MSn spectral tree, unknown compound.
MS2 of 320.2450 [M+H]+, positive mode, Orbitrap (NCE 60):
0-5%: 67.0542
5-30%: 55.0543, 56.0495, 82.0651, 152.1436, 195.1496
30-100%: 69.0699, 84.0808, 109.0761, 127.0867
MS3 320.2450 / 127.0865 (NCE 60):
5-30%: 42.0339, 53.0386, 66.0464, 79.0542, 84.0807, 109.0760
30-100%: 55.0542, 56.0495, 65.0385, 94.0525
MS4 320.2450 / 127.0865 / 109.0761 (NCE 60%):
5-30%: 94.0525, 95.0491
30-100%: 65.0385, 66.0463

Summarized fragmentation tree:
C17H30N5O+, minus C11H19N3 gives C6H11N2O+, minus H2O gives C6H9N2+
Provide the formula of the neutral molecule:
C17H29N5O
Please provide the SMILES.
CCc1cc(CNC(=O)NC2CCN(C3CCCC3)CC2)[nH]n1
